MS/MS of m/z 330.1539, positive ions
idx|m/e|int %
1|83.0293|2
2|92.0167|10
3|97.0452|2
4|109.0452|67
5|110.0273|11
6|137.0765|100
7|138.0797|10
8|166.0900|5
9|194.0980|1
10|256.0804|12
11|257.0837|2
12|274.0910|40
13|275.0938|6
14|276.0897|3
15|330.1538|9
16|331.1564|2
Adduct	[M+H]+
Formula	C16H24FNO3S
Precursor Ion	C16H25FNO3S+
Fragments	274.0910 C12H17FNO3S+, 256.0804 C12H15FNO2S+, 166.0900 C6H16NO2S+, 137.0765 C9H10F+, 110.0273 C2H8NO2S+, 109.0452 C7H6F+, 92.0167 C2H6NOS+
Smiles	N(CCS(=O)(=O)C(C)(C)C)C(=O)C(C)(C)c1ccc(F)cc1
Instrument	Bruker timsTOF Pro 2
Collision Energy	20/40/60 eV combined
Ccs	176.1
